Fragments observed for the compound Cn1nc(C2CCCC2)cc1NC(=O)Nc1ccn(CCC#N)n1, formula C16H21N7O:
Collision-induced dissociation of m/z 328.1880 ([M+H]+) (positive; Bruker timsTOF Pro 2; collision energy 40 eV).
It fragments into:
moz:192.114; relInt:100.0; assignment:C10H14N3O+ / moz:124.051; relInt:32.1; assignment:C5H6N3O+ / moz:84.056; relInt:12.8; assignment:C3H6N3+ / moz:137.083; relInt:8.5; assignment:C6H9N4+ / moz:96.056; relInt:2.9; assignment:C4H6N3+ / moz:166.135; relInt:2.6; assignment:C9H16N3+
CCS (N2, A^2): 182.6
